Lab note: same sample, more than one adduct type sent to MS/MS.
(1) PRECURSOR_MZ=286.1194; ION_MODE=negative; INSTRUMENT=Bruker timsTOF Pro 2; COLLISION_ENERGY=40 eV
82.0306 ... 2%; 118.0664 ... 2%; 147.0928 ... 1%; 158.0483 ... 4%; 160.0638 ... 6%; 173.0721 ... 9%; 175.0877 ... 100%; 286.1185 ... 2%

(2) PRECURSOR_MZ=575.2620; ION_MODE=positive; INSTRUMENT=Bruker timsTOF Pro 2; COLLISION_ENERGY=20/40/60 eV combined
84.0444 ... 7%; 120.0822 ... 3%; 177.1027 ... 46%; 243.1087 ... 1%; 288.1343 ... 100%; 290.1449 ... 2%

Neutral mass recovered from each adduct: 287.1267 from 286.1194 as [M-H]-, 287.1274 from 575.2620 as [2M+H]+.
Neutral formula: C15H17N3O3
Peak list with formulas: from the [2M+H]+ precursor, 288.1343 C15H18N3O3+, 177.1027 C10H13N2O+, 84.0444 C4H6NO+
Translate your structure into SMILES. CN1CCc2ccc(NC(=O)C3CCC(=O)N3)cc2C1=O
